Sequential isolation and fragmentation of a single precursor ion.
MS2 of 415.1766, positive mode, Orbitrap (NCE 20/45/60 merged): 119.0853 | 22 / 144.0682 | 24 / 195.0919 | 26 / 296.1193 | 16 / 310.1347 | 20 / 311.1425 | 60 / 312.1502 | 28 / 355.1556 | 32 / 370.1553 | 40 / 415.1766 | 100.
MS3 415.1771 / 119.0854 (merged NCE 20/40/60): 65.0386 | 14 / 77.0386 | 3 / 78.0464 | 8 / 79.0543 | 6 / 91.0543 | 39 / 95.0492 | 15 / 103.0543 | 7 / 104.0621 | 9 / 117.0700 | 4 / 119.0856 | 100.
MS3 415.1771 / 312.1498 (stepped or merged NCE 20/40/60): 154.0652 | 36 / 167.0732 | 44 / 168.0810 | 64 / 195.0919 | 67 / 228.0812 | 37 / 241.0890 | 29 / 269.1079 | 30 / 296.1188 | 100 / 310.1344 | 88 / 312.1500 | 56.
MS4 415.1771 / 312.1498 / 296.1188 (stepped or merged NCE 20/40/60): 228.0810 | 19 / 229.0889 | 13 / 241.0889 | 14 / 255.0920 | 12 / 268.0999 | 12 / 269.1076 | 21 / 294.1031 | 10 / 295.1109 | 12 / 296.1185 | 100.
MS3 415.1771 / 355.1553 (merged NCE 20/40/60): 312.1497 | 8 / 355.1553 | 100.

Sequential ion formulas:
C24H23N4O3+, minus C3H5NO3 gives C21H18N3+, minus CH4 gives C20H14N3+
C24H23N4O3+, minus C2H4O2 gives C22H19N4O+
Q: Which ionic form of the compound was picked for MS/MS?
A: [M+H]+
Q: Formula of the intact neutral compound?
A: C24H22N4O3
Q: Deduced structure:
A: c1c(C(N)=O)ccc(-n2c(CCC(=O)O)ccc2-c2ccc(-n3ccnc3)cc2)c1C
